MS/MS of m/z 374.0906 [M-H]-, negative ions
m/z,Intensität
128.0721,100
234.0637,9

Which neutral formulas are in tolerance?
C16H14FN5O5 (-0.1 ppm), C18H18ClN3O4 (-1.9 ppm), C14H11F2N9O2 (-6.7 ppm); 125 CHNOPSFCl formulas within 10 ppm
Which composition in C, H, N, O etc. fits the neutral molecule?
C18H18ClN3O4
Main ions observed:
128.0721 C6H10NO2-
Structure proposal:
O=C(O)C1CCN(C(=O)Nc2ccnc(Oc3ccccc3Cl)c2)CC1
MS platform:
Bruker timsTOF Pro 2
Energy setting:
stepped 20/40/60 eV
Collision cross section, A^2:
203.1
